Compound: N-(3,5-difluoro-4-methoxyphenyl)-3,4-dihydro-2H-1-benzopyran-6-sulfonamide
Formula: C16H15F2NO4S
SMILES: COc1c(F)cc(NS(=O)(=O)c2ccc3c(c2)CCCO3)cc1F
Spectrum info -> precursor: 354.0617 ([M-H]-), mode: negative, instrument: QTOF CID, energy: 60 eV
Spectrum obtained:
m/z: 63.961, 94.993, 105.034, 121.029, 122.004, 133.066, 168.996, 197.028
Relative intensity: 6, 6, 12, 9, 3, 84, 11, 100
